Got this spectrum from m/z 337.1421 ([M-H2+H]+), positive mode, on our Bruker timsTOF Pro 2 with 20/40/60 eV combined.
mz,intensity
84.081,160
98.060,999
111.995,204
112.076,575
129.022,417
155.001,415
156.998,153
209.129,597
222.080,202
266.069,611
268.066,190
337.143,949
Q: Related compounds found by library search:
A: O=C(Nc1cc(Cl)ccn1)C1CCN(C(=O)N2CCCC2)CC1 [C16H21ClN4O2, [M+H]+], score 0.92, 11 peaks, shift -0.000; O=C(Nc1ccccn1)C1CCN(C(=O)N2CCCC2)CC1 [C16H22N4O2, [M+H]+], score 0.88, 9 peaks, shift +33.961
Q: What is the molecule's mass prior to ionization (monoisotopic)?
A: 338.1491
Q: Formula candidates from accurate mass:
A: C16H23ClN4O2 (-1.4 ppm), C17H18N6O2 (+4.0 ppm), C14H28ClN2O3P (-6.3 ppm), C16H28ClFO2S (+6.6 ppm), C22H20F2O (+6.7 ppm); 51 CHNOPSFCl formulas within 10 ppm
Q: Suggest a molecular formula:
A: C17H18N6O2
Q: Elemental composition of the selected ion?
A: C17H17N6O2+
Q: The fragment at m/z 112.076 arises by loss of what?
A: C11H7N5O
Q: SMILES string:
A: Cc1cc(N2CC(N3CC(c4nc(C)no4)CC3=O)C2)c(C#N)cn1
